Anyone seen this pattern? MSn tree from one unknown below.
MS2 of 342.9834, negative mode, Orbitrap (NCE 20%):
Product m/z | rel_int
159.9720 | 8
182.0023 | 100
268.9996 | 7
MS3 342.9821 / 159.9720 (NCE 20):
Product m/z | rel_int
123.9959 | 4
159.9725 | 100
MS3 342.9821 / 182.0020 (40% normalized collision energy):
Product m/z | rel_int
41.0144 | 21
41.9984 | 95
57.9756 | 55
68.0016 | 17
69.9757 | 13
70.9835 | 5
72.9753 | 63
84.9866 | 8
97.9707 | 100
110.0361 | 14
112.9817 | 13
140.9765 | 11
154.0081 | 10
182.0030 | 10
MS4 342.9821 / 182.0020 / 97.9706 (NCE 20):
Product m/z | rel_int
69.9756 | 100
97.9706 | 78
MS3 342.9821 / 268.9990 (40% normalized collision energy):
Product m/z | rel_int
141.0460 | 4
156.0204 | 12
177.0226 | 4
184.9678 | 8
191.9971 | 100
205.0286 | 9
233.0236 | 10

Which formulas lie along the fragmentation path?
C12H9Cl2N4O2S-, minus C6H5N3O2S gives C6H4Cl2N-
What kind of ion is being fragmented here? [M-H]-. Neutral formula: C12H10Cl2N4O2S. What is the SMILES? Cc1n[nH]c(SCC(=O)Nc2c(Cl)cccc2Cl)nc1=O.
